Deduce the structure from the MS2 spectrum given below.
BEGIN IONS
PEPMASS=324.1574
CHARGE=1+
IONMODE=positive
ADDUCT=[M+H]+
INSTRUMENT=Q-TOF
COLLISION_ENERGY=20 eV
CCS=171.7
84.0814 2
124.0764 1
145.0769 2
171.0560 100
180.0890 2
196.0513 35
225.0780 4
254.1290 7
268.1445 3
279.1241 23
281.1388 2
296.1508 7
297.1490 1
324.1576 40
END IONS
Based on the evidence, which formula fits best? C16H17N7O. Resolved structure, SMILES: O=C(c1ccnn1-c1ccccc1)N1CCCC(c2nnn[nH]2)C1. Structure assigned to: 1-(1-phenyl-1H-pyrazole-5-carbonyl)-3-(1H-1,2,3,4-tetrazol-5-yl)piperidine.
